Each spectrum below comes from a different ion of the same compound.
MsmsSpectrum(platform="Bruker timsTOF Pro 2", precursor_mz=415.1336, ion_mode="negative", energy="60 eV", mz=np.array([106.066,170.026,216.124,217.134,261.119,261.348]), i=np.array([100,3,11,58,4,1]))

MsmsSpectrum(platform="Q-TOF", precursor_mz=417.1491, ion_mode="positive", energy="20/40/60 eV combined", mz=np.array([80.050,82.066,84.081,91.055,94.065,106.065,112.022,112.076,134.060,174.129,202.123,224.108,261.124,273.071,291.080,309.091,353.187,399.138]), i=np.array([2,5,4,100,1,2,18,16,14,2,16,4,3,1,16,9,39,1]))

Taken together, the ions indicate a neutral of 416.1409 from 415.1336 as [M-H]-; 416.1418 from 417.1491 as [M+H]+.
Formula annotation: C21H24N2O5S
Identify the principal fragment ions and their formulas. from the [M+H]+ precursor, 291.080 C14H15N2O3S+, 202.123 C13H16NO+, 112.076 C6H10NO+, 112.022 C5H6NS+, 91.055 C7H7+
2D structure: Cc1cc(NC(=O)C2CCN(S(=O)(=O)Cc3ccccc3)CC2)ccc1C(=O)O
